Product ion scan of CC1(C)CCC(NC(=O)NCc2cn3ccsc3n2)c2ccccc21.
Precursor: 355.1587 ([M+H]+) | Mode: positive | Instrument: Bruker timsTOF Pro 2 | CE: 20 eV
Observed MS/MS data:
1) (154.044, 1.00)
2) (137.017, 0.31)
3) (197.050, 0.28)
4) (159.117, 0.21)
5) (355.158, 0.07)
6) (180.023, 0.04)
Collision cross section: 190.4
